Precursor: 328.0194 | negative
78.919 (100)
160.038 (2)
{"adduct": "[M-H]-", "formula": "C13H16BrNO4", "fragments": "78.919 Br-", "groups": "carboxylic acid, amide, benzene ring, aryl bromide", "smiles": "CC(C)Oc1cc(Br)cc(C(=O)N(C)CC(=O)O)c1", "name": "2-{1-[3-bromo-5-(propan-2-yloxy)phenyl]-N-methylformamido}acetic acid", "instrument": "Bruker timsTOF Pro 2", "collision_energy": "60 eV", "ccs": "167.9"}
